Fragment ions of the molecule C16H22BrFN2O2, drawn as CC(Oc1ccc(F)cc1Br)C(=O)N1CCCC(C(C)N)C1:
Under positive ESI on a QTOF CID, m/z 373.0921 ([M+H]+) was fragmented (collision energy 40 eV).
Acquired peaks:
Product m/z	Relative intensity
216.9667	100.0
112.1129	48.8
138.0486	38.9
152.1079	23.9
167.1312	20.1
111.1047	15.8
140.1079	15.0
96.0814	14.7
CCS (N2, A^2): 173.2
